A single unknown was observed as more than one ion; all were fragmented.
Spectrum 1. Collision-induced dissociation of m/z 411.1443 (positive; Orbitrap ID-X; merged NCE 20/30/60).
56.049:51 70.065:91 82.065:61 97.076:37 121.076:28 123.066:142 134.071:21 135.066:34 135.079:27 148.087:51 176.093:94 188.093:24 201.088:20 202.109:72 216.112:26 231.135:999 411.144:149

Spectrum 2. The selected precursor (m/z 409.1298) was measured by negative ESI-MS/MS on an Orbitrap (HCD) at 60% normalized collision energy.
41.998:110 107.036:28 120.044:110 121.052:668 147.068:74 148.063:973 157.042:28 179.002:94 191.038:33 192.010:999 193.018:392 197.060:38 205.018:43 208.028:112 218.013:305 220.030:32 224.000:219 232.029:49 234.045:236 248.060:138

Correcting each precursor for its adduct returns 410.1370 from 411.1443 as [M+H]+, 410.1371 from 409.1298 as [M-H]-.
{"formula": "C19H19ClN8O", "fragments": "from the [M-H]- precursor, 218.013 C10H5ClN3O-, 193.018 C9H6ClN2O-, 192.010 C9H5ClN2O-, 148.063 C6H6N5-, 121.052 C5H5N4-", "smiles": "Cc1nc2cncc(N3CCN(Cc4nc5ccc(Cl)cc5c(=O)[nH]4)CC3)n2n1"}
